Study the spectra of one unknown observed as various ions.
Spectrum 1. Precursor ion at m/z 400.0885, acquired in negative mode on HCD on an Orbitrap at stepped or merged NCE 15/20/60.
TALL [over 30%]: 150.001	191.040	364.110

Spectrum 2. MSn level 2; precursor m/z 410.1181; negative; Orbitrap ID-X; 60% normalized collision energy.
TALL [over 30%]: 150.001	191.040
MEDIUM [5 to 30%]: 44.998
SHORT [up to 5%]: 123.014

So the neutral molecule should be 365.1191 from 400.0885 as [M+Cl]-; 365.1199 from 410.1181 as [M+HCOO]-.
Which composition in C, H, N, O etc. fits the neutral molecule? C20H19N3O2S. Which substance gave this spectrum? N-[4-({[5-(2-METHYLPHENYL)-1,3,4-OXADIAZOL-2-YL]METHYL}SULFANYL)PHENYL]CYCLOPROPANECARBOXAMIDE. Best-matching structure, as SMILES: Cc1ccccc1-c1nnc(CSc2ccc(NC(=O)C3CC3)cc2)o1.
